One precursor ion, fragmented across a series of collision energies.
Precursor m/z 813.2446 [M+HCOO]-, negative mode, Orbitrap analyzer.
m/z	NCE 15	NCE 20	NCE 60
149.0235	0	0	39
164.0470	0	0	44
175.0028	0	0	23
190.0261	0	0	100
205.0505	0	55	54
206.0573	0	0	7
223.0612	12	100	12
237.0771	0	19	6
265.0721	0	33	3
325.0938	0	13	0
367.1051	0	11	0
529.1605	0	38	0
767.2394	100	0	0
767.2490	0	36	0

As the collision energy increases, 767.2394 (C35H43O19-) gives way to 190.0261 (C10H6O4-) as the dominant ion.
- Elemental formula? C35H44O19
- Biosynthetic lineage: Shikimates and Phenylpropanoids > Lignans
- What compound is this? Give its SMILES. COc1cc(C=CC(=O)OCC2OC(OC3(CO)OC(CO)C(O)C3OC(=O)C=Cc3cc(OC)c(OC)c(OC)c3)C(O)C(O)C2O)cc(OC)c1O
- Which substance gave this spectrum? Tenuifoliside C
- Top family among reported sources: Polygalaceae
